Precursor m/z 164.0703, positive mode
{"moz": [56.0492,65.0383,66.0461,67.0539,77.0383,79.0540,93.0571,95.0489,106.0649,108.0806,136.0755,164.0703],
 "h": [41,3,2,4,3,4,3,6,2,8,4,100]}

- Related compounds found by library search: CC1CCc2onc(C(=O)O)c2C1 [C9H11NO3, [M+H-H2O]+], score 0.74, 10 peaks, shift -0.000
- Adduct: [M+H-H2O]+
- Formula: C9H11NO3
- Which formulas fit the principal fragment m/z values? 136.0755 C8H10NO+; 108.0806 C7H10N+; 93.0571 C6H7N+
- Observed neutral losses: CO (carbon monoxide) to 136.0755
- Putative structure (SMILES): Cc1cc(C)n(C)c(=O)c1C(=O)O
- Instrument: Orbitrap ID-X, MSn scans merged into one pseudo-MS2
- Collision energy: stepped or merged NCE 15/20/40/45/60
